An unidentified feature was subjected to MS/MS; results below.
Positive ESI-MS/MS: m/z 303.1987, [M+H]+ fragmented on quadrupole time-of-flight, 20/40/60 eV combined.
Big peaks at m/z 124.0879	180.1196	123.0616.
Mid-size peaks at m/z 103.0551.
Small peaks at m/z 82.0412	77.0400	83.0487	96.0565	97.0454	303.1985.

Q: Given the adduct [M+H]+, what is the neutral mass? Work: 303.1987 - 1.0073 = 302.1914 Da.
Taking C17H23FN4 from the 10 candidates at 10 ppm (+2.5 ppm error, RDBE 8).
Explained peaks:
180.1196 C11H15FN+, loss of C6H9N3
124.0879 C6H10N3+, loss of C11H14FN
123.0616 C8H8F+, loss of C9H16N4
103.0551 C8H7+, loss of C9H17FN4
82.0412 C3H4N3+, loss of C14H20FN
Annotated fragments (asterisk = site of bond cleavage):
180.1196 *C(C)(C)NCc1cc(C)ccc1F
124.0879 *c1nnc2n1CCCC2
123.0616 *Cc1cc(C)ccc1F
103.0551 *Cc1cc(C)ccc1*
Identified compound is [(2-fluoro-5-methylphenyl)methyl](2-{5H,6H,7H,8H-[1,2,4]triazolo[4,3-a]pyridin-3-yl}propan-2-yl)amine; C17H23FN4; Cc1ccc(F)c(CNC(C)(C)c2nnc3n2CCCC3)c1
